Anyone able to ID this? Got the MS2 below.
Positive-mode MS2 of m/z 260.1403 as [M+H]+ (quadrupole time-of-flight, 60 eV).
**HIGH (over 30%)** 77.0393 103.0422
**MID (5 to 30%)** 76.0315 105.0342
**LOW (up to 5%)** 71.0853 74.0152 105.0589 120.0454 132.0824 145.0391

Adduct [M+H]+ -> M = 260.1403 - 1.0073 = 259.1330 Da
Mass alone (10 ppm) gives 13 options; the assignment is C14H17N3O2, error +3.7 ppm, RDBE 8.
The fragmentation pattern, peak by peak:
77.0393 C6H5+, loss of C8H13N3O2; phenyl
76.0315 C6H4+, loss of C8H14N3O2
Fragment-to-structure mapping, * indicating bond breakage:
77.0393 *c1ccccc1
76.0315 *c1ccccc1
Annotation: C(C)C(CC)C(=O)Nc1nonc1-c1ccccc1, C14H17N3O2
